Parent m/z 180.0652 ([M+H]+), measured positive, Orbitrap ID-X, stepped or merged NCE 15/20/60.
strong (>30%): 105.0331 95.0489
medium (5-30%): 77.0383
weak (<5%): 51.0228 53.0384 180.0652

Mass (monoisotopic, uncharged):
179.0582
Give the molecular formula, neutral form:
C9H9NO3
What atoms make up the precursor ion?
C9H10NO3+
Which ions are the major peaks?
105.0331 C7H5O+; 77.0383 C6H5+
Which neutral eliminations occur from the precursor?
C2H5NO2 (glycine) to 105.0331
Calculate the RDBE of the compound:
6
Classification:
Benzene and substituted derivatives / Benzoic acids and derivatives
Which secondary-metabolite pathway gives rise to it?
Amino acids and Peptides; Small peptides
What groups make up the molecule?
carboxylic acid; amide; benzene ring
Q: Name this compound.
Hippuric acid
Resolved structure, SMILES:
O=C(O)CNC(=O)c1ccccc1
Anyone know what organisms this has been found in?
Homo sapiens
